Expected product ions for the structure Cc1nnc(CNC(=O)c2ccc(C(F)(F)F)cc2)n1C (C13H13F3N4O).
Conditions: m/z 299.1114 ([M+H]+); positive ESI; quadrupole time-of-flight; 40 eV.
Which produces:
WEAK (0-5%): 125.083	299.111
MEDIUM (5-30%): 98.072
STRONG (30-100%): 110.072	145.026	173.021
